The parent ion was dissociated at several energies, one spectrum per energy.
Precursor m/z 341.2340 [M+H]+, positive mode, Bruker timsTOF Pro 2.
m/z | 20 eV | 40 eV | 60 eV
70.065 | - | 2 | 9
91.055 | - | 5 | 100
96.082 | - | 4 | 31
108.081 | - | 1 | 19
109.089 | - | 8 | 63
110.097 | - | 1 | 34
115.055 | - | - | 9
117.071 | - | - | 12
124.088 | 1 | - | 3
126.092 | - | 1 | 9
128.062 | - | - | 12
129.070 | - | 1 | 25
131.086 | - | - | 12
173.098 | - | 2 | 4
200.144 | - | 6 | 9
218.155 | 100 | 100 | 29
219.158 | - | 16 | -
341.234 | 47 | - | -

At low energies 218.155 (C14H20NO+) dominates the spectrum; 91.055 (C7H7+) does so at high energies.
FRAGMENTS	218.155 C14H20NO+, 131.086 C10H11+, 129.070 C10H9+, 128.062 C10H8+, 117.071 C9H9+, 110.097 C7H12N+, 109.089 C7H11N+, 108.081 C7H10N+
FORMULA	C20H28N4O
SMILES	OCC1(Cc2ccccc2)CCN(Cc2nnc3n2CCCC3)CC1
NAME	[4-benzyl-1-({5H,6H,7H,8H-[1,2,4]triazolo[4,3-a]pyridin-3-yl}methyl)piperidin-4-yl]methanol
